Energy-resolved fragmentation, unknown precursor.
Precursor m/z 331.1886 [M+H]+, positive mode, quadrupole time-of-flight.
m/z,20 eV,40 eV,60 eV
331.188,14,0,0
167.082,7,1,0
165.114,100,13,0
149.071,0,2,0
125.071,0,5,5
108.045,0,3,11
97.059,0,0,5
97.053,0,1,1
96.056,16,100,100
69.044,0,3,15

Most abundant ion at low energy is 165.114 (C8H13N4+); at high energy it is 96.056 (C4H6N3+).
Formula	C16H22N6O2
Smiles	n1(C)ncc(CN2CCC(Oc3ccnc(CNC(C)=O)c3)C2)n1
